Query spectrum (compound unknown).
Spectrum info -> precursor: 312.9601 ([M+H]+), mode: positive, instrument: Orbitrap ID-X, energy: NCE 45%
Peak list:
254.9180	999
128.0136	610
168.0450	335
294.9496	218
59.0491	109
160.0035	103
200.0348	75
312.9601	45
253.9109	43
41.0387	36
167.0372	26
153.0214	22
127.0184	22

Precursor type [M+H]+; M(neutral) = 312.9601 - 1.0073 = 311.9528 Da.
Elemental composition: C8H10ClIN2O, +0.6 ppm, RDBE 4.
Interpreting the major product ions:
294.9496 C8H9ClIN2+, loss of water (H2O)
254.9180 C5H5ClIN2+, loss of C3H6O
168.0450 C8H9ClN2+, loss of H2IO
59.0491 C3H7O+, loss of C5H4ClIN2
41.0387 C3H5+, loss of C5H6ClIN2O
Final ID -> CC(CO)Nc1cc(I)c(Cl)cn1 | C8H10ClIN2O
